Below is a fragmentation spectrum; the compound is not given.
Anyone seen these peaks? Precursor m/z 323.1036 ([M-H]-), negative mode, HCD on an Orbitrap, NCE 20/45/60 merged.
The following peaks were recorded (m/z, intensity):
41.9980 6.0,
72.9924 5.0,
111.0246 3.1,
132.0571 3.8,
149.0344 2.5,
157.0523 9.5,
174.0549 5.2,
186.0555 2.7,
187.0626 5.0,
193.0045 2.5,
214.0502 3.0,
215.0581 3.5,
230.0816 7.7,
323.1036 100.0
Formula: C18H16N2O4
Name: N-[3-(FURAN-2-YL)-1,2-OXAZOL-5-YL]-1-(4-METHOXYPHENYL)CYCLOPROPANE-1-CARBOXAMIDE
Smiles: COc1ccc(C2(C(=O)Nc3cc(-c4ccco4)no3)CC2)cc1
